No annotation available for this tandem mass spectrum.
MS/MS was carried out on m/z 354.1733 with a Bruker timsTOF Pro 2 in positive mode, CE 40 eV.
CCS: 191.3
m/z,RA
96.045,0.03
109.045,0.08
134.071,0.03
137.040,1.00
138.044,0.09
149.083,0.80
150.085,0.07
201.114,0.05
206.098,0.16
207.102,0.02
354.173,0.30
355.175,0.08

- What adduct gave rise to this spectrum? [M+H]+
- How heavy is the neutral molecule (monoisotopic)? 353.1652
- Proposed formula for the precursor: C19H21FN5O+
- Which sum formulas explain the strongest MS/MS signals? 206.098 C12H13FNO+; 137.040 C8H6FO+; 109.045 C7H6F+
- Which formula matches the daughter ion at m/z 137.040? C8H6FO+
- The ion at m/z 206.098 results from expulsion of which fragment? C7H8N4
- Can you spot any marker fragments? 109.045 = fluorobenzyl
- Molecular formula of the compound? C19H20FN5O
- Rings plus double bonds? 12
- Functional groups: amide; aniline nitrogen; benzene ring; pyrrolidine; imidazole; aryl fluoride
- Compound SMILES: C(=O)(c1ccc(F)c(C)c1)N1CCC(Nc2ccc3nc(C)cn3n2)C1
